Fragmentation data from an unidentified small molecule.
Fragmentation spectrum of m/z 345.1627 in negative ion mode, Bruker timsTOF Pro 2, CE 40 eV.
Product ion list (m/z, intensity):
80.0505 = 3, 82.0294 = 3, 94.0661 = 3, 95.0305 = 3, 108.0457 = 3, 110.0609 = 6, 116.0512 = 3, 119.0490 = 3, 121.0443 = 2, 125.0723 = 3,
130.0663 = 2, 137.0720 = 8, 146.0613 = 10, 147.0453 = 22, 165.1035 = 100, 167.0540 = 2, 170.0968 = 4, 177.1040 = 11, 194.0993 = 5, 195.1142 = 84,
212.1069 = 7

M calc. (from [M-H]-): 345.1627 + 1.0073 = 346.1700 Da
57 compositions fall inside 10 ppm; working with C19H23FN2O3 (+2.0 ppm; RDBE 9).
Proposed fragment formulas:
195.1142 C10H15N2O2-, loss of C9H7FO
165.1035 C9H13N2O-, loss of C10H9FO2
147.0453 C9H7O2-, loss of C10H15FN2O
146.0613 C9H8NO-, loss of C10H14FNO2
137.0720 C7H9N2O-, loss of C12H13FO2
Each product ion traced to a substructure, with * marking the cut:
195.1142 *N1C(C(=O)NC2CC2)CC2OCCC21
Answer: C19H23FN2O3, O=C(NC1CC1)C1CC2OCCC2N1C(=O)CCc1ccccc1F
